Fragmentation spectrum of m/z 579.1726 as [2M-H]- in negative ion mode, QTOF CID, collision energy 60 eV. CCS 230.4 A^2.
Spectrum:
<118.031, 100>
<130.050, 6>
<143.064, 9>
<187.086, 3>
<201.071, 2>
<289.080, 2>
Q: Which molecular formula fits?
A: C14H14N2O5
Q: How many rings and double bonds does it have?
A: 9
Q: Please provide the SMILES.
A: N#Cc1ccc(OCC(=O)N2CCOC(C(=O)O)C2)cc1
